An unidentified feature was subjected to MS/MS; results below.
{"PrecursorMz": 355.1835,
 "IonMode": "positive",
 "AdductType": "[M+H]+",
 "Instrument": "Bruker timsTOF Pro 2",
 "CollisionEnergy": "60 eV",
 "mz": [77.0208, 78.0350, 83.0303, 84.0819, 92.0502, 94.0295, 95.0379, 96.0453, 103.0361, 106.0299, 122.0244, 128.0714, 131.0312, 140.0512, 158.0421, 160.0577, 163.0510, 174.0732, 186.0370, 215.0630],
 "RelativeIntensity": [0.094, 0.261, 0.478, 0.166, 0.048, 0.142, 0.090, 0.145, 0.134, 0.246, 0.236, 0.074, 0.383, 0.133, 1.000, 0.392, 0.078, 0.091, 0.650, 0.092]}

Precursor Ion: C18H25F2N2O3+
Fragments: 186.0370 C8H6F2NO2+; 160.0577 C7H8F2NO+; 158.0421 C7H6F2NO+; 84.0819 C5H10N+; 83.0303 C2H5F2O+
Diagnostic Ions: 84.0819 = tetrahydropyridinium (piperidine type)
Formula: C18H24F2N2O3
Groups: amide; pyridine; piperidine
Smiles: O=C(c1ccnc(OCC(F)F)c1)N1CCC(OC2CCCC2)CC1
